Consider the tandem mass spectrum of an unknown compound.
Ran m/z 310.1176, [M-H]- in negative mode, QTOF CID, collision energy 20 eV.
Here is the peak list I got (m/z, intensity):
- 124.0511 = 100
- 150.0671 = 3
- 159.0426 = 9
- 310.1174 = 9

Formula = C15H16F3N3O
Smiles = CC(Cc1ccc(C(F)(F)F)cc1)NC(=O)Cc1ncc[nH]1
